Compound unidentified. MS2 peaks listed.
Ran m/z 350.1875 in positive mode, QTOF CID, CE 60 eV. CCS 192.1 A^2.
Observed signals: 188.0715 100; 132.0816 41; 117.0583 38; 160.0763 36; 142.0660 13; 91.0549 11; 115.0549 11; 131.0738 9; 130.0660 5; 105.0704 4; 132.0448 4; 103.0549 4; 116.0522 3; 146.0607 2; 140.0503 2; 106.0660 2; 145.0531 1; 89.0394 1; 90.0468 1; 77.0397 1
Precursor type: [M+H]+
What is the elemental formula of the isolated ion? C21H24N3O2+
Annotated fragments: 188.0715 C11H10NO2+, 160.0763 C10H10NO+, 142.0660 C10H8N+, 132.0816 C9H10N+, 117.0583 C8H7N+
If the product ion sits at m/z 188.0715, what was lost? C10H14N2
Candidate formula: C21H23N3O2
2D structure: CN1C(=O)CCc2cc(C(=O)NCC3(c4ccccn4)CCC3)ccc21
